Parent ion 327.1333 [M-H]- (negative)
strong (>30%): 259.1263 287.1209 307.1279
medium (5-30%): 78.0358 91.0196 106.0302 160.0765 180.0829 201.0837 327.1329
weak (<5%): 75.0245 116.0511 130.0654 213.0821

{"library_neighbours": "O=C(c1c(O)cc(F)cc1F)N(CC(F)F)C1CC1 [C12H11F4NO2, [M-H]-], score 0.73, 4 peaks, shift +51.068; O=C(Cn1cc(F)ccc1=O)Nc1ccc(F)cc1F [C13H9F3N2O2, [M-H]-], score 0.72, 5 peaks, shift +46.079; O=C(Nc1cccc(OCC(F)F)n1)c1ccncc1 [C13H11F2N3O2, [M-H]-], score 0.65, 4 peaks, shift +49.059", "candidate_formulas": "C16H19F3N2O2 (+2.2 ppm), C15H30Cl2OS (+3.5 ppm), C21H22ClF (+3.6 ppm), C11H20ClF3N6 (+4.8 ppm), C9H22FN6O4P (-5.6 ppm); 49 CHNOPSFCl formulas within 10 ppm", "formula": "C16H19F3N2O2", "name": "N-[(3,3-difluorocyclobutyl)methyl]-3-fluoro-4-(morpholin-4-yl)benzamide", "smiles": "O=C(NCC1CC(F)(F)C1)c1ccc(N2CCOCC2)c(F)c1", "instrument": "Bruker timsTOF Pro 2", "collision_energy": "20/40/60 eV combined", "ccs": "182.2"}
